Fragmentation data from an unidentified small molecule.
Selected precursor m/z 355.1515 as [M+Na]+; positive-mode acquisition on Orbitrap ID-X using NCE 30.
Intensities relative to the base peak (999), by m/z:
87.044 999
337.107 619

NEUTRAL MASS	332.1624
FORMULA	C19H24O5
CLASS	Terpene lactones
GROUPS	ester; lactone; ketone
NAME	Arnicolide D
SMILES	C=C(C)C(=O)OC1C2C(CC(C)C3C=CC(=O)C31C)OC(=O)C2C
